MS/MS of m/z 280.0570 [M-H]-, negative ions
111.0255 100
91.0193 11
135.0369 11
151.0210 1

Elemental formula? C12H12FN3O2S. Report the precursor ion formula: C12H11FN3O2S-. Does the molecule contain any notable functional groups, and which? amide, benzene ring, aryl fluoride. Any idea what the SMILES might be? Fc1ccc(OCC(=O)Nc2nnc(CC)s2)cc1. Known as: N-(5-ethyl-1,3,4-thiadiazol-2-yl)-2-(4-fluorophenoxy)acetamide. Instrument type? Bruker timsTOF Pro 2. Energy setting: 60 eV. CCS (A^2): 165.2.
